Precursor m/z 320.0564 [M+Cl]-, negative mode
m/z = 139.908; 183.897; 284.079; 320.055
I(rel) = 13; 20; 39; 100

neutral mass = 285.0873
candidate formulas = C10H12FN5O4 (-1.2 ppm), C10H18ClF2N3S (-2.8 ppm), C13H11N5O3 (+2.8 ppm), C9H19NO7S (-4.3 ppm), C10H15ClF3N3O (+5.0 ppm); 14 CHNOPSFCl formulas within 5 ppm
formula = C10H12FN5O4
rdbe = 7
class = Purine nucleosides
name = Fludarabine
smiles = Nc1nc(F)nc2c1ncn2C1OC(CO)C(O)C1O
instrument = Orbitrap ID-X
collision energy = 15% (normalized)
